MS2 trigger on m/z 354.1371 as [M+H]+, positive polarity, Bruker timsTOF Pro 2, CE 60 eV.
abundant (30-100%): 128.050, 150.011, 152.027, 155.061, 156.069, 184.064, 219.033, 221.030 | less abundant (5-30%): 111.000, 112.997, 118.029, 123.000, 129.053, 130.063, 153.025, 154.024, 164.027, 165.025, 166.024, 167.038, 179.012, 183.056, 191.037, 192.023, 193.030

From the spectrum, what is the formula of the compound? C20H20ClN3O
Determine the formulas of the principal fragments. 219.033 C11H8ClN2O+; 156.069 C10H8N2+; 155.061 C10H7N2+; 128.050 C9H6N+; 111.000 C6H4Cl+
Annotated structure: Cc1cc(C)c(NC(=O)c2cnn(-c3ccccc3Cl)c2C)c(C)c1
